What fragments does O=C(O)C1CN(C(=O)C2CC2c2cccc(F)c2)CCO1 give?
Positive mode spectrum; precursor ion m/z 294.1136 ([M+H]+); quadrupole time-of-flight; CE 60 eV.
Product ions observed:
strong (>30%): 145.0460 [C10H6F+] 133.0458 [C9H6F+] 125.0393 115.0549 109.0453 [C7H6F+]
medium (5-30%): 135.0609 [C9H8F+] 99.0232 [C8H3+] 86.0607 [C4H8NO+] 83.0294
weak (<5%): 173.0510 162.0480 [C10H7FO+] 153.0448 89.0389 [C7H5+]
CCS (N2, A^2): 165.2
